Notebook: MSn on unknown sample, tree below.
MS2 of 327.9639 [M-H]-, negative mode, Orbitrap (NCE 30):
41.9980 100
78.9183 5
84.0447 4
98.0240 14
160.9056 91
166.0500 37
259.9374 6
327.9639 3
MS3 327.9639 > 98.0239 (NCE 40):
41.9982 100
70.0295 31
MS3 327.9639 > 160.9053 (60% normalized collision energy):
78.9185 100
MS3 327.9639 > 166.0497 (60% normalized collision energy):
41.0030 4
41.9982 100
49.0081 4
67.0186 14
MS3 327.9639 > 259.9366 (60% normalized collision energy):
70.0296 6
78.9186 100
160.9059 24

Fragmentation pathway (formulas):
C12H11BrNO3S- -(C8H7BrOS)-> C4H4NO2-
C12H11BrNO3S- -(C4H3BrS)-> C8H8NO3-
1. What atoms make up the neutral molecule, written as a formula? C12H12BrNO3S
2. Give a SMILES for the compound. CC(O)(CNC(=O)c1cc(Br)cs1)c1ccco1
